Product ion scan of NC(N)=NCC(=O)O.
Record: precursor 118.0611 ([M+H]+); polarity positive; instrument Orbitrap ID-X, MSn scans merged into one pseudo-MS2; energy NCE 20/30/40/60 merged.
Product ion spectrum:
43.0289,100 44.0368,4 55.0289,32 72.0552,98 73.0393,36
76.0389,98 100.0502,2 101.0341,57 118.0607,77
